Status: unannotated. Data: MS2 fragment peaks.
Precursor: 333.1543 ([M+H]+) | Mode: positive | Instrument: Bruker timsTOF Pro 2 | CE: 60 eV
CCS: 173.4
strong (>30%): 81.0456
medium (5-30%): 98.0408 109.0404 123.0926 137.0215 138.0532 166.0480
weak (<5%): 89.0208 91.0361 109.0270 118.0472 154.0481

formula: C14H19F3N4O2
smiles: NC(=O)C1CN(C(=O)Cc2ccn(C(C)C)n2)CC1C(F)(F)F
